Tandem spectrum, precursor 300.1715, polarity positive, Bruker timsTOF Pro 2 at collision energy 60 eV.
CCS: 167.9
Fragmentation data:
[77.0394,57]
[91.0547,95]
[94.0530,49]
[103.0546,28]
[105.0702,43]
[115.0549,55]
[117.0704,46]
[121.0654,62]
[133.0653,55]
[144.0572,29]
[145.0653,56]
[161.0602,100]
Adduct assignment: [M+H]+
Formula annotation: C17H21N3O2
Substructures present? methoxy, tertiary amine, benzene ring, pyrrolidine, pyrimidine
Q: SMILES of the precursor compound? COc1ccc(OC)c(C2CCCN2Cc2ncccn2)c1
